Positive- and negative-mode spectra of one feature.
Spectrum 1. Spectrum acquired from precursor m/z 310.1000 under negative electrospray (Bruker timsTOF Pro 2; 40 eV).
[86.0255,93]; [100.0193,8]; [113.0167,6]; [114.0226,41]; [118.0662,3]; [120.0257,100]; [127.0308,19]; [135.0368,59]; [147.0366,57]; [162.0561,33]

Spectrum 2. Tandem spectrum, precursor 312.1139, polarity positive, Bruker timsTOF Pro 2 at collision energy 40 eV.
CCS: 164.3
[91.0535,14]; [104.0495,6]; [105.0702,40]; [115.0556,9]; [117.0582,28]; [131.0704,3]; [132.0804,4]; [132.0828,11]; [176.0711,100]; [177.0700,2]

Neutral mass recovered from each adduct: 311.1073 from 310.1000 as [M-H]-; 311.1066 from 312.1139 as [M+H]+.
{"formula": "C17H14FN3O2", "fragments": "from the [M+H]+ precursor, 176.0711 C10H10NO2+, 132.0804 C9H10N+, 104.0495 C7H6N+, 91.0535 C7H7+", "smiles": "N1(c2cccc(CNc3cccc(F)c3C#N)c2)CCOC1=O"}
